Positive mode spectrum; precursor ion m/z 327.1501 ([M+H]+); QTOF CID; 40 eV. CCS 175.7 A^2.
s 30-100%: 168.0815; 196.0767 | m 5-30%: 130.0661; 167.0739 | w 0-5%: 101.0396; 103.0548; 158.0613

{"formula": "C22H18N2O", "smiles": "C#Cc1cccc(N(C)C(=O)c2cccc(-c3ccccn3)c2C)c1", "name": "N-(3-ethynylphenyl)-N,2-dimethyl-3-(pyridin-2-yl)benzamide"}
